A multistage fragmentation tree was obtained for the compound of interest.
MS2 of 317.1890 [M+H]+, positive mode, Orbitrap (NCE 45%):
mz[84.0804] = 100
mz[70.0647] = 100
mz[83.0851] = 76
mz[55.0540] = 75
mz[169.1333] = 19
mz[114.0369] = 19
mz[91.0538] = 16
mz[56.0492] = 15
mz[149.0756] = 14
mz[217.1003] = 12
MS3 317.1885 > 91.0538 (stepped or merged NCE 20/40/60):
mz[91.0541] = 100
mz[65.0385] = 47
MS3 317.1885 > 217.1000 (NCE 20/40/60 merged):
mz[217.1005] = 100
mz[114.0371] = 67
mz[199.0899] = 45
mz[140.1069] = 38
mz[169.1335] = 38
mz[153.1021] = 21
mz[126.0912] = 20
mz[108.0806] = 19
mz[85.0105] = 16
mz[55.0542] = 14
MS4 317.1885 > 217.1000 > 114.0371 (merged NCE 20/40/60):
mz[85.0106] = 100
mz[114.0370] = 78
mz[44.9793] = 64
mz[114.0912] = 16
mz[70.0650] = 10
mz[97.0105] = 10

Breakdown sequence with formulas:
C15H29N2O3S+ -(C8H22N2O3S)-> C7H7+
C15H29N2O3S+ -(C6H12O)-> C9H17N2O2S+ -(C4H9NO2)-> C5H8NS+
Neutral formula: C15H28N2O3S. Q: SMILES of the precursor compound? O=S(=O)(C1CCCCC1)N1CCC(N2CCOCC2)CC1.
